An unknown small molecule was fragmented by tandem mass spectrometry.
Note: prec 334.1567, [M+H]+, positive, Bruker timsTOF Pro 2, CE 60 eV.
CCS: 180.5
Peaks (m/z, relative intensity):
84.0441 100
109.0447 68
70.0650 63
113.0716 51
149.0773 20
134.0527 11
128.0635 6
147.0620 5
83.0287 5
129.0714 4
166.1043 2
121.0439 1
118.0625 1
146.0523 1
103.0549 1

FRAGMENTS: 109.0447 C7H6F+; 84.0441 C4H6NO+; 70.0650 C4H8N+
FORMULA: C17H20FN3O3
SMILES: CC1(C)C(=O)NC(=O)N1CC(=O)N1CCC(c2ccc(F)cc2)C1
